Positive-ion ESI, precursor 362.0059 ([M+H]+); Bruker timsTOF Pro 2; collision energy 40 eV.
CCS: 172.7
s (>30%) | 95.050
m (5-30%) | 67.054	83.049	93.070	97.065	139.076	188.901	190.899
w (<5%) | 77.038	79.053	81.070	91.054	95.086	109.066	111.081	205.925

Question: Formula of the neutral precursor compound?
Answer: C13H16BrNO4S
Question: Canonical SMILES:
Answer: O=C(NCC(C(=O)O)C1CCOCC1)c1cc(Br)cs1
